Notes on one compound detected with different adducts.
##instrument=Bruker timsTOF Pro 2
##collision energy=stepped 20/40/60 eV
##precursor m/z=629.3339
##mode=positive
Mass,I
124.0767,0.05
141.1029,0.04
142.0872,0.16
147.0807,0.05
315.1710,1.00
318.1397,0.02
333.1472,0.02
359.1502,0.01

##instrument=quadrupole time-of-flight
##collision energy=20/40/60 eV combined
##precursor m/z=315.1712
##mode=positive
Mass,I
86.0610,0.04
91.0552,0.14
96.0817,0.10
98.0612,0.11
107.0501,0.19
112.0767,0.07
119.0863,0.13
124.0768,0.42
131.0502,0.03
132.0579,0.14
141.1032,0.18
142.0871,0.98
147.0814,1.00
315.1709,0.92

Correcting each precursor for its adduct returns 314.1633 from 629.3339 as [2M+H]+; 314.1639 from 315.1712 as [M+H]+.
FORMULA: C18H22N2O3
FRAGMENTS: from the [M+H]+ precursor, 147.0814 C10H11O+; 141.1032 C7H13N2O+; 124.0768 C7H10NO+; 107.0501 C7H7O+; 91.0552 C7H7+
SMILES: C1(N2CCCC2=O)CN(C(=O)C2CCCc3c(O)cccc32)C1
